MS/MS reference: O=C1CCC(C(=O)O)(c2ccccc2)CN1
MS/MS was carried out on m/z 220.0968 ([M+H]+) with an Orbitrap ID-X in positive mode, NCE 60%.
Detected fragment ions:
```text
(53.0383 0.03) = C4H5+
(55.0176 0.66) = C3H3O+
(65.0382 0.03)
(91.0539 1.00) = C7H7+
(103.0539 0.16) = C8H7+
(106.0647 0.04)
(115.0539 0.17) = C9H7+
(117.0571 0.05) = C8H7N+
(117.0695 0.19) = C9H9+
(120.0804 0.04) = C8H10N+
(128.0617 0.11) = C10H8+
(129.0695 0.19) = C10H9+
(131.0852 0.04) = C10H11+
(132.0804 0.06) = C9H10N+
(143.0489 0.03) = C10H7O+
(145.0645 0.05) = C10H9O+
(146.0596 0.04) = C9H8NO+
(146.0960 0.03) = C10H12N+
```
